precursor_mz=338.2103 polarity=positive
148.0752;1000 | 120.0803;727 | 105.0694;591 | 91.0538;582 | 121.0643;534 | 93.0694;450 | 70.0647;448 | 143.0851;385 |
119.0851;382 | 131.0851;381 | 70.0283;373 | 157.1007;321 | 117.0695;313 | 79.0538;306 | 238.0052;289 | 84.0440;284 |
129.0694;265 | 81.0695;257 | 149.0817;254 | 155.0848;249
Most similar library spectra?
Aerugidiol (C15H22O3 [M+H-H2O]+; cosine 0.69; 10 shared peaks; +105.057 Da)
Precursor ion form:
[M+H]+
Calculate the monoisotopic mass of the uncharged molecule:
337.2042
Formula:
C22H27NO2
The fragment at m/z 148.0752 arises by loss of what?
C13H18O
RDB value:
10
Ontology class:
Estrane steroids
Which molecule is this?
Danatrol
SMILES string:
C#CC1(O)CCC2C3CCC4=Cc5oncc5CC4(C)C3CCC21C
Instrument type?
Orbitrap ID-X
Collision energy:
NCE 45
